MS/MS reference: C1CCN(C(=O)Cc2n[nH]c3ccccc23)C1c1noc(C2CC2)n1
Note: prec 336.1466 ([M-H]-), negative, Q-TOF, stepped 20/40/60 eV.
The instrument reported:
**small [0-5%]** 226.099 [C13H12N3O-], 241.111, 224.082, 101.040, 199.090 [C12H11N2O-], 84.046 [C4H6NO-]
**medium [5-30%]** 131.062 [C8H7N2-], 157.041 [C9H5N2O-], 251.095
**large [30-100%]** 109.041 [C5H5N2O-], 336.147 [C18H18N5O2-]
